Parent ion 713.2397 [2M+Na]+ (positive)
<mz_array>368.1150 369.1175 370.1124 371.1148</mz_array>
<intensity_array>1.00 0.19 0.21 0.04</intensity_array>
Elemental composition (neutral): C18H20ClN3O2. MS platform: Bruker timsTOF Pro 2. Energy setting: 60 eV. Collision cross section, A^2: 255.0.
